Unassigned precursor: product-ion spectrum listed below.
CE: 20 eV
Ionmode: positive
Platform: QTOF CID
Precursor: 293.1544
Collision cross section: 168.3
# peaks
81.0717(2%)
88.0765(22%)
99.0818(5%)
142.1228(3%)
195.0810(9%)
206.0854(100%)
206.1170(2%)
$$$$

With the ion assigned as [M+H]+, the free molecule has mass 293.1544 - 1.0073 = 292.1471.
Formula: C12H24N2O4S, +4.9 ppm, RDBE 2 (one of 21 candidates at 10 ppm).
Peak-by-peak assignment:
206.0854 C8H16NO3S+, loss of morpholine (C4H9NO)
195.0810 C6H15N2O3S+, loss of C6H10O
142.1228 C8H16NO+, loss of C4H9NO3S
99.0818 C6H11O+, loss of C6H14N2O3S
88.0765 C4H10NO+, loss of C8H15NO3S
Hit: 4-methyl-N-[2-(morpholine-4-sulfonyl)ethyl]pentanamide, C12H24N2O4S, CC(C)CCC(=O)NCCS(=O)(=O)N1CCOCC1
